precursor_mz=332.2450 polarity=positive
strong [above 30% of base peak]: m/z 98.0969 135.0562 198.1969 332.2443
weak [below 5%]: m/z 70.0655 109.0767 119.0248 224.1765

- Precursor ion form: [M+H]+
- Which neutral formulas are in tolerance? C18H29N5O (+1.5 ppm), C16H34N3O2P (-3.4 ppm), C13H29F4N5 (+5.5 ppm), C15H33N5OS (-8.6 ppm); 9 CHNOPSFCl formulas within 10 ppm
- Formula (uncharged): C18H29N5O
- Total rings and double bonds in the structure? 7
- Anyone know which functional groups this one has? tertiary amine; urea; pyridine; piperidine
- Candidate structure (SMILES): Cc1ccc(NC(=O)NC2CCN(C3CCN(C)CC3)CC2)cn1
- Which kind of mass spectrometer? Bruker timsTOF Pro 2
- CE: 20/40/60 eV combined
- Collision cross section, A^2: 187.4
